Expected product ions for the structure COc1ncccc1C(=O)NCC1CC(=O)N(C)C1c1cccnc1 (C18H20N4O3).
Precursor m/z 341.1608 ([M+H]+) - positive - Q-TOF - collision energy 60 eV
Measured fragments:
| m/z | rel. int. |
|---|---|
| 78.034 | 68 |
| 80.050 | 21 |
| 106.029 | 15 |
| 108.045 | 20 |
| 118.066 | 12 |
| 122.024 | 3 |
| 130.066 | 4 |
| 136.040 | 100 |
Collision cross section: 186.6
